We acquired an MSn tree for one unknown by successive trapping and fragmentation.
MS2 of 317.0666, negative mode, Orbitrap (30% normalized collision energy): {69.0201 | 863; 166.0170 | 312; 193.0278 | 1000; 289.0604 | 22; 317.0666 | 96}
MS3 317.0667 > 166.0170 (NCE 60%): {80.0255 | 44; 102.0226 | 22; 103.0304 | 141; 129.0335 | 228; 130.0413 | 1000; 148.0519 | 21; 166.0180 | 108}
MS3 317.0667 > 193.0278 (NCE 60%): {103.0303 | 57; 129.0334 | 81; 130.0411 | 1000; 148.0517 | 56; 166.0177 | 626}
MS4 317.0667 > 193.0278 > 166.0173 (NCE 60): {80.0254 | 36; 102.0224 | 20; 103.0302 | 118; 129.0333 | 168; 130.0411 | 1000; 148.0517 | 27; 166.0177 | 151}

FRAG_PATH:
C12H10ClN8O- -(C4H4N4O)-> C8H6ClN4- -(CHN)-> C7H5ClN3-
ADDUCT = [M-H]-
FORMULA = C12H11ClN8O
SMILES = O=C(CCn1cnnn1)Nc1cc(Cl)ccc1-n1cncn1
